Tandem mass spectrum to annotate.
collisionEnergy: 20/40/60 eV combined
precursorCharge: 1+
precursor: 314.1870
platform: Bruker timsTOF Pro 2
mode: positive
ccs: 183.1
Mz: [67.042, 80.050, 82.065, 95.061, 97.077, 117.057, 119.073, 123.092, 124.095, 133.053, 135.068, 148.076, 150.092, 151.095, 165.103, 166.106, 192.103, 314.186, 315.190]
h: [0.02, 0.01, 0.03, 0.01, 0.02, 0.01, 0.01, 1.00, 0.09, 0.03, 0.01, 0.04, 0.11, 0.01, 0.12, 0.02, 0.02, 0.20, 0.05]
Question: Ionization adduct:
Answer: [M+H]+
Question: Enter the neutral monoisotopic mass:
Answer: 313.1790
Question: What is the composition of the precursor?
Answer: C18H24N3O2+
Question: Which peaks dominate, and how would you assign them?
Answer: 165.103 C9H13N2O+, 150.092 C9H12NO+, 148.076 C9H10NO+, 133.053 C8H7NO+, 123.092 C7H11N2+, 82.065 C5H8N+
Question: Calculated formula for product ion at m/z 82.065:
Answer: C5H8N+
Question: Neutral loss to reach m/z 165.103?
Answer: C9H11NO
Question: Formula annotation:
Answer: C18H23N3O2
Question: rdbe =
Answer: 9
Question: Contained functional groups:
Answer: amide, methoxy, benzene ring, pyrazole
Question: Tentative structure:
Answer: c1(C)[nH]nc(C)c1C(C)CC(=O)N1CCc2cc(OC)ccc21
